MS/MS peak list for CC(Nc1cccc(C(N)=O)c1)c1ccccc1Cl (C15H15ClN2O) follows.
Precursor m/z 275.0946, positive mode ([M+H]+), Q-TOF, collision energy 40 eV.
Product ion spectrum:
(103.054 100)
(139.031 78)
(94.065 54)
(77.039 22)
(120.045 9)
(92.050 5)
(120.081 5)
(137.072 4)
(93.056 3)
CCS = 160.8
